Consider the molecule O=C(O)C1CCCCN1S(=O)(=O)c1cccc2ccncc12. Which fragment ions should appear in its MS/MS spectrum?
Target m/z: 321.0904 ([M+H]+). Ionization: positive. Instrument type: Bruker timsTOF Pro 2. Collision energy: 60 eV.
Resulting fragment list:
84.0818:30 C5H10N+
101.0393:42
102.0468:122
103.0421:25
128.0502:216 C9H6N+
129.0576:999 C9H7N+
